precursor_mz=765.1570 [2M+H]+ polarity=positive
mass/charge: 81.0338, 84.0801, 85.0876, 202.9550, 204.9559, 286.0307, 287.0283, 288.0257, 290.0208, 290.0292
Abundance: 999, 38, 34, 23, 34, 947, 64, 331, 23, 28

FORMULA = C17H19ClN2O4S
PRECURSOR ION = C34H39Cl2N4O8S2+
FRAGMENTS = 85.0876 C5H11N+; 84.0801 C5H10N+; 81.0338 C5H5O+
SMILES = C(=O)(NCc1ccco1)c1cc(S(=O)(=O)N2CCCCC2)ccc1Cl
INSTRUMENT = Bruker timsTOF Pro 2
COLLISION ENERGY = 60 eV
CCS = 267.3
